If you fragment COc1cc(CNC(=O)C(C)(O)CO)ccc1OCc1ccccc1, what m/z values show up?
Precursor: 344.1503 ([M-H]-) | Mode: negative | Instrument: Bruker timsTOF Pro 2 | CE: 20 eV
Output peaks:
86.0248|27 <C3H4NO2->; 121.0283|3 <C7H5O2->; 123.0455|13 <C7H7O2->; 136.0530|52 <C8H8O2->
179.0591|10 <C9H9NO3->; 212.0845|7 <C14H12O2->; 213.0913|4 <C14H13O2->; 223.0854|4 <C11H13NO4->
227.1082|11 <C15H15O2->; 253.0960|46 <C12H15NO5->; 270.1140|33 <C16H16NO3->; 282.1138|4 <C17H16NO3->
314.1418|13 <C18H20NO4->; 344.1513|100 <C19H22NO5->
